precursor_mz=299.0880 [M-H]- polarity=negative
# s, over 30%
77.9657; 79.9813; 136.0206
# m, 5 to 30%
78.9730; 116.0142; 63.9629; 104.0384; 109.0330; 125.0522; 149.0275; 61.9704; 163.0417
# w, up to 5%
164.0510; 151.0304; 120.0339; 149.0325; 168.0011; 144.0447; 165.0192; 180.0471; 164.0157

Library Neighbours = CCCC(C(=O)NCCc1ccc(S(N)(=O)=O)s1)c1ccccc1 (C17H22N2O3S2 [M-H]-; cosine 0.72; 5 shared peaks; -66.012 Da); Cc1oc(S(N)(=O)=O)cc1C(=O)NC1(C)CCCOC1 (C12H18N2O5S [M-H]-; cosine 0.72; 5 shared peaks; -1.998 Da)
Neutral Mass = 300.0944
Formula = C13H17FN2O3S
Precursor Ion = C13H16FN2O3S-
Fragments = 136.0206 C7H3FNO-, 116.0142 C7H2NO-, 79.9813 H2NO2S-, 78.9730 HNO2S-, 77.9657 NO2S-, 63.9629 O2S-, 61.9704 NOS-
Smiles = C=C(C)CC(C)C(=O)Nc1ccc(F)c(S(N)(=O)=O)c1
Instrument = Bruker timsTOF Pro 2
Collision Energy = 60 eV
Ccs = 170.1
